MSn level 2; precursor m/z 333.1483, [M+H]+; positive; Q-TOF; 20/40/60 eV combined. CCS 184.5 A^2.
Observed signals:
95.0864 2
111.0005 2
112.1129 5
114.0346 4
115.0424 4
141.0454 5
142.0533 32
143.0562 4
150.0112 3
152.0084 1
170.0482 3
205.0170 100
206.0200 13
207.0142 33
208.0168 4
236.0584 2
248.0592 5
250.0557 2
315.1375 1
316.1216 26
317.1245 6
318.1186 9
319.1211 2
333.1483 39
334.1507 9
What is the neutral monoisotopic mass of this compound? 332.1404. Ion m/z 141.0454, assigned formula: C9H5N2+. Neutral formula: C17H21ClN4O. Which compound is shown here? 1-{1-[1-(3-chlorophenyl)-1H-pyrazole-3-carbonyl]piperidin-3-yl}ethan-1-amine. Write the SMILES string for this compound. CC(N)C1CCCN(C(=O)c2ccn(-c3cccc(Cl)c3)n2)C1.
